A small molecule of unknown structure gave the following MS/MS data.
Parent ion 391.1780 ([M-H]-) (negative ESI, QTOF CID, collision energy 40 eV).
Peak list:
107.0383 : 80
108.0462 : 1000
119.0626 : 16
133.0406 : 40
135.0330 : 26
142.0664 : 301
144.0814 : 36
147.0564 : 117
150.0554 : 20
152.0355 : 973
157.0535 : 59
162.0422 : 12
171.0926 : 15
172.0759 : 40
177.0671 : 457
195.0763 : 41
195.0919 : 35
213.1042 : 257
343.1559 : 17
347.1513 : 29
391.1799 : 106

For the [M-H]- case the neutral comes to 391.1780 + 1.0073 = 392.1853 Da.
There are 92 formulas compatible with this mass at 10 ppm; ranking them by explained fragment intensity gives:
C15H24N10OS -0.6 ppm, 100%
C22H24N4O3 +1.1 ppm, 100%
C19H25FN4O4 -1.8 ppm, 100%
Tie-break: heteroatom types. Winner C22H24N4O3 (+1.1 ppm, RDBE 13); runner-up C15H24N10OS needs more element kinds.
Sub-formulas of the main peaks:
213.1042 C13H13N2O-, loss of C9H10N2O2
177.0671 C9H9N2O2-, loss of C13H14N2O
147.0564 C8H7N2O-, loss of C14H16N2O2
142.0664 C10H8N-, loss of C12H15N3O3
108.0462 C6H6NO-, loss of C16H17N3O2
Each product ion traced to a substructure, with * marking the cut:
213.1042 *OCC(*)c1c(C)nn(-c2ccccc2)c1C
177.0671 *CCN(*)C(=O)c1c[nH]c(C)cc1=O
108.0462 *c1c[nH]c(C)cc1=O
Top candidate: 5-[3-(3,5-dimethyl-1-phenyl-1H-pyrazol-4-yl)morpholine-4-carbonyl]-2-methyl-1,4-dihydropyridin-4-one, C22H24N4O3, SMILES Cc1cc(=O)c(C(=O)N2CCOCC2c2c(C)nn(-c3ccccc3)c2C)c[nH]1
